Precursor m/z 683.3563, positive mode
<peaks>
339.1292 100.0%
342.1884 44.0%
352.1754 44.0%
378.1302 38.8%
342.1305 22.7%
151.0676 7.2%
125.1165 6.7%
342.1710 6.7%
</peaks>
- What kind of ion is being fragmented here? [2M+H]+
- Based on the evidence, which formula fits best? C19H23N3O3
- MS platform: Bruker timsTOF Pro 2
- Collision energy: 20 eV
- CCS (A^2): 242.4
